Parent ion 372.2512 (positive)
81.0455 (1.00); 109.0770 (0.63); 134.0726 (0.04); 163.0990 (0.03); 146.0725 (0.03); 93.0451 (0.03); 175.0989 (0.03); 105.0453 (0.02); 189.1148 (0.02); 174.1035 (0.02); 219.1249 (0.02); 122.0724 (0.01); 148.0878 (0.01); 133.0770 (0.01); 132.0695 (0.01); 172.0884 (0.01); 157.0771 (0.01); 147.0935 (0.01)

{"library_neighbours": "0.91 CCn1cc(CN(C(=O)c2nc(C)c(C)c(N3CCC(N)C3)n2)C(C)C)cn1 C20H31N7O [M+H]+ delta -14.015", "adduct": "[M+H]+", "neutral_mass": "371.2434", "candidate_formulas": "C19H29N7O (+1.5 ppm), C17H34N5O2P (-2.9 ppm), C14H29F4N7 (+5.0 ppm), C14H35FN5O3P (-6.0 ppm), C15H35ClFN5O2 (-6.5 ppm); 27 CHNOPSFCl formulas within 10 ppm", "formula": "C19H29N7O", "fragments": "163.0990 C8H11N4+, 134.0726 C7H8N3+, 109.0770 C6H9N2+, 81.0455 C4H5N2+", "name": "4-[(3R)-3-{[(1-ethyl-1H-pyrazol-5-yl)methyl]amino}pyrrolidin-1-yl]-N,N,5,6-tetramethylpyrimidine-2-carboxamide", "smiles": "CCn1nccc1CNC1CCN(c2nc(C(=O)N(C)C)nc(C)c2C)C1", "instrument": "Bruker timsTOF Pro 2", "collision_energy": "60 eV", "ccs": "184.4"}
